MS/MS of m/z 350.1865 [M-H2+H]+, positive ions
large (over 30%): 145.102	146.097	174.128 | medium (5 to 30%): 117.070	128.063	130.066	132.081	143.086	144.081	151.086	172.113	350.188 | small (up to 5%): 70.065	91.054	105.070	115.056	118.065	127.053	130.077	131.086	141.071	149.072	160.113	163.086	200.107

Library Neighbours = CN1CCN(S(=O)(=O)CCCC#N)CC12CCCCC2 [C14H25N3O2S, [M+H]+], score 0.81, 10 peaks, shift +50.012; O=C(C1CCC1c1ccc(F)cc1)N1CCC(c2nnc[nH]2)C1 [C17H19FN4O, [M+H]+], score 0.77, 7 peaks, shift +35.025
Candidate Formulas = C13H27ClFN7O (-0.3 ppm), C21H25N3O2 (+0.6 ppm), C11H26FN9OS (-4.6 ppm), C13H26FN5O5 (+8.8 ppm), C16H23F2N7 (-9.8 ppm); 31 CHNOPSFCl formulas within 10 ppm
Formula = C21H25N3O2
Precursor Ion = C21H24N3O2+
Groups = amide, tertiary amine, benzene ring
Smiles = CCC1Cc2ccccc2CN1CC(=O)Nc1cccc(NC(C)=O)c1
Name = N-(3-acetamidophenyl)-2-(3-ethyl-1,2,3,4-tetrahydroisoquinolin-2-yl)acetamide
Instrument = Bruker timsTOF Pro 2
Collision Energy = 40 eV
Ccs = 184.7
